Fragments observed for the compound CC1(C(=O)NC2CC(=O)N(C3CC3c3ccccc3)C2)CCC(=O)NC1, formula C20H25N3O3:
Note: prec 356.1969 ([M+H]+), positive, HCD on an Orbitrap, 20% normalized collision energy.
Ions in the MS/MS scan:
intense (above 30% of base peak):
200.1068 [C13H14NO+]
moderate (5-30%):
84.0440 [C4H6NO+] 117.0694 [C9H9+] 157.0968 [C7H13N2O2+] 169.0970 [C8H13N2O2+] 240.1341 [C11H18N3O3+] 252.1343 [C12H18N3O3+] 327.1712 [C19H23N2O3+] 356.1970 [C20H26N3O3+]
faint (below 5%):
112.0755 [C6H10NO+]
